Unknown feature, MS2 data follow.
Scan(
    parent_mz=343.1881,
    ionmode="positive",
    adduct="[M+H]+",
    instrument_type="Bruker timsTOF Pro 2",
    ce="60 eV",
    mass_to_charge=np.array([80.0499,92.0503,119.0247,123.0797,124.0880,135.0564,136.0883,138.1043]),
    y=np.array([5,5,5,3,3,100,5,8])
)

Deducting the [M+H]+ adduct from the precursor gives 343.1881 - 1.0073 = 342.1808 Da.
44 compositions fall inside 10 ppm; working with C17H22N6O2 (+1.2 ppm; RDBE 10).
Here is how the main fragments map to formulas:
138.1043 C7H12N3+, loss of C10H11N3O2
136.0883 C7H10N3+, loss of C10H13N3O2
135.0564 C7H7N2O+, loss of C10H16N4O
119.0247 C6H3N2O+, loss of C11H20N4O
92.0503 C6H6N+, loss of C11H17N5O2
Fragment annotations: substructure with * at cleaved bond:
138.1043 *C(*)c1ccnc(N(C)C)n1
136.0883 *C(*)c1ccnc(N(C)C)n1
135.0564 *C(=O)Nc1ccc(C)nc1
119.0247 *C(=O)Nc1ccc(*)nc1
Identity: 2-[2-(dimethylamino)pyrimidin-4-yl]-N-(6-methylpyridin-3-yl)morpholine-4-carboxamide, C17H22N6O2, structure n1cc(NC(=O)N2CCOC(c3ccnc(N(C)C)n3)C2)ccc1C.
